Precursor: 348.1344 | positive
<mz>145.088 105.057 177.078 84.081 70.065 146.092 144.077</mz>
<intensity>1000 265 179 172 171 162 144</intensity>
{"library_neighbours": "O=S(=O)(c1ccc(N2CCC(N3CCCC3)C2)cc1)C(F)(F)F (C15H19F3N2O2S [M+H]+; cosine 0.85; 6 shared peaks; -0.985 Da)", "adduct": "[M+Na]+", "formula": "C15H23N3O3S", "fragments": "105.057 C7H7N+; 84.081 C5H10N+; 70.065 C4H8N+", "smiles": "O(C)C(C)c1nc(CNC(=O)N2CCC3(CCO3)CC2)cs1", "instrument": "Orbitrap ID-X", "collision_energy": "NCE 60"}
